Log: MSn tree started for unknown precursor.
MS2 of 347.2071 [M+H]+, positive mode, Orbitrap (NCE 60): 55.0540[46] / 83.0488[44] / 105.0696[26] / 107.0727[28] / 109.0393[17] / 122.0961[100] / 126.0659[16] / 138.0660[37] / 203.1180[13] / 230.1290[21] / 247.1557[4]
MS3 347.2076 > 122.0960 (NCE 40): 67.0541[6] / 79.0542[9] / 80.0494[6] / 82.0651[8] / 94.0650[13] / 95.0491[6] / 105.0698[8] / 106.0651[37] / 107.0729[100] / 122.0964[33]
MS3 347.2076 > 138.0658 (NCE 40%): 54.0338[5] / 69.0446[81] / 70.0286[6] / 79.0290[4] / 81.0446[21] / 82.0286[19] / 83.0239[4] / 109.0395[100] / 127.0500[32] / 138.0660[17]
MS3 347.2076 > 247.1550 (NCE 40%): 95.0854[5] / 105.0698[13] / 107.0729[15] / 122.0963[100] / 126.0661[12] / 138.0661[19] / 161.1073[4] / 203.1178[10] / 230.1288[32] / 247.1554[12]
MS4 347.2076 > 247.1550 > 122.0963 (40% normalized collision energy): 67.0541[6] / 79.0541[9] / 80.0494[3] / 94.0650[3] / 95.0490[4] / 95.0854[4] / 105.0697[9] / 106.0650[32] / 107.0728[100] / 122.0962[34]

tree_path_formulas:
C18H27N4O3+ -(C10H15N3O3)-> C8H12N+
C18H27N4O3+ -(C12H19NO2)-> C6H8N3O+
C18H27N4O3+ -(C5H8O2)-> C13H19N4O+ -(C5H7N3O)-> C8H12N+
Give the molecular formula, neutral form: C18H26N4O3. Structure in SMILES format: COc1ccnc(NCC23CC(NC(=O)C4CC4C)(C2)C(C)(C)O3)n1.
